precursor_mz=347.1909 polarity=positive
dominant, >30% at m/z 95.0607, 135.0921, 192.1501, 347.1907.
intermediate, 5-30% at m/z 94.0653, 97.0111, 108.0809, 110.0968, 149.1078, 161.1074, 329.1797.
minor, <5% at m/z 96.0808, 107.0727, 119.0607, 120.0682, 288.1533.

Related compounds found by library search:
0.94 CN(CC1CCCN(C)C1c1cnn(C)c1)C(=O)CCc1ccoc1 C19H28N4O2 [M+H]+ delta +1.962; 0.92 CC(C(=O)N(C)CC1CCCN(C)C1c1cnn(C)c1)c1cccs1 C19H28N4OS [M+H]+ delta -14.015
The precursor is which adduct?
[M+H]+
Suggest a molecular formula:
C18H26N4OS
Total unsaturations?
8
Output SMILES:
N1(C)CCCC(CN(C)C(=O)Cc2cccs2)C1c1cnn(C)c1
What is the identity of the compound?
N-methyl-N-{[(2R,3S)-1-methyl-2-(1-methyl-1H-pyrazol-4-yl)piperidin-3-yl]methyl}-2-(thiophen-2-yl)acetamide
Instrument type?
Bruker timsTOF Pro 2
Collision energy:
20/40/60 eV combined
Collision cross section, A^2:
178.0
